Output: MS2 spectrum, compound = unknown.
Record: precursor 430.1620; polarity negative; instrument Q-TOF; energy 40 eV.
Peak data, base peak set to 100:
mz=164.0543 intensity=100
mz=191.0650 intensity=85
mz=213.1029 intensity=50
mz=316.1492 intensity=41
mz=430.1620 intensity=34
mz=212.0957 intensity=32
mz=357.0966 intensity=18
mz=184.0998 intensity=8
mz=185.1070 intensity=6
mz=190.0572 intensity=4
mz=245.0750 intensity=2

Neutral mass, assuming [M-H]-: 430.1620 + 1.0073 = 431.1693 Da.
157 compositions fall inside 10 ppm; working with C22H29N3O2S2 (-2.0 ppm; RDBE 10).
Product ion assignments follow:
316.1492 C17H22N3OS-, loss of C5H6OS
191.0650 C10H11N2S-, loss of C12H17NO2S
190.0572 C10H10N2S-, loss of C12H18NO2S
164.0543 C9H10NS-, loss of C13H18N2O2S
It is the C22H29N3O2S2 compound drawn as c1(C(NCCC(=O)Nc2sc3c(c2C#N)CCCCC3)C(C)(C)CO)cccs1.
